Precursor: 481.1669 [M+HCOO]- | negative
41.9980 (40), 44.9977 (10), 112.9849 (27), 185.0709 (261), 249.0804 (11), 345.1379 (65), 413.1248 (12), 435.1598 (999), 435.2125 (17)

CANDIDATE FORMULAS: C23H30Cl2N2O2 (+0.6 ppm), C14H26ClFN10OS (+0.6 ppm), C22H24N6O2S (+1.3 ppm), C27H29FS2 (-1.8 ppm), C27H26F2OS (+3.3 ppm); 100 CHNOPSFCl formulas within 5 ppm
FORMULA: C22H24N6O2S
FRAGMENTS: 435.1598 C22H23N6O2S-, 41.9980 CNO-
GROUPS: amide, benzene ring, indole, piperidine, pyrimidine
SMILES: CC1CCCN(c2nn3c(C(=O)NCCc4c[nH]c5ccccc45)cc(=O)nc3s2)C1
INSTRUMENT: Orbitrap ID-X
COLLISION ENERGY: NCE 20
